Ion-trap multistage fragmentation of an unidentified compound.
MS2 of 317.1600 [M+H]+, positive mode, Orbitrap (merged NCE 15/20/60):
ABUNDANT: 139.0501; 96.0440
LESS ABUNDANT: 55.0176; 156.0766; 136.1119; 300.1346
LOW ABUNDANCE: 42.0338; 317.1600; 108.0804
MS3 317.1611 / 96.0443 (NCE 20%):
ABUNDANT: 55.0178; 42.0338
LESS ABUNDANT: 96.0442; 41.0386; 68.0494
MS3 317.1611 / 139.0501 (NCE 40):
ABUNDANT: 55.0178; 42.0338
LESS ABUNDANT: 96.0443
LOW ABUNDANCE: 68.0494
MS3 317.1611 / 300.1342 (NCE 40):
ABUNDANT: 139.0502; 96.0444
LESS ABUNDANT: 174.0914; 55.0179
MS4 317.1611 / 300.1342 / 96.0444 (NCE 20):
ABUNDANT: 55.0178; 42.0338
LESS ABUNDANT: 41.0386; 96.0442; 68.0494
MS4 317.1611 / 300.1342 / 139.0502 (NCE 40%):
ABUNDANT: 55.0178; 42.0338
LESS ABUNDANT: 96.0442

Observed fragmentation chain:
C16H21N4O3+, minus C10H14N2O gives C6H7N2O2+
C16H21N4O3+, minus H3N gives C16H18N3O3+, minus C10H11NO gives C6H7N2O2+
{"formula": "C16H20N4O3", "smiles": "CCc1ccc(NC(=O)NCc2cn(C)c(=O)[nH]c2=O)cc1C"}
